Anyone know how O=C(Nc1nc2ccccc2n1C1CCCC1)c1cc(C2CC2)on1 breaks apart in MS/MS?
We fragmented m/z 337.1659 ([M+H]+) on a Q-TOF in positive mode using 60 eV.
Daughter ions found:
92.0504 (35, C6H6N+), 105.0452 (54, C6H5N2+), 117.0455 (37, C7H5N2+), 132.0566 (183, C7H6N3+), 160.0514 (999, C8H6N3O+)
CCS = 183.4
